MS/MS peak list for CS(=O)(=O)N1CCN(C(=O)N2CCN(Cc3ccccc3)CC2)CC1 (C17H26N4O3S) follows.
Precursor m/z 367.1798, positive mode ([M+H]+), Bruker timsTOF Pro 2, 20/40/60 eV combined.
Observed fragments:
> 30 % | 367.1807 [C17H27N4O3S+], 91.0548 [C7H7+], 203.1186 [C12H15N2O+]
5–30 % | 113.0714 [C5H9N2O+], 191.0492, 112.0637 [C5H8N2O+]
≤ 5 % | 127.0510
Ion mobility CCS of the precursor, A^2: 180.0
